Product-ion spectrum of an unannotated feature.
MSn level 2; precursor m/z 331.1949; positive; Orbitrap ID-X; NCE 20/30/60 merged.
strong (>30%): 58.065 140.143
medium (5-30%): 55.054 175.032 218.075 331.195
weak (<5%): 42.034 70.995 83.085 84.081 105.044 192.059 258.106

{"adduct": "[M+H]+", "formula": "C18H26N4S", "smiles": "CC1(C)CC(NCc2csc(-c3ccccn3)n2)CC(C)(C)N1"}
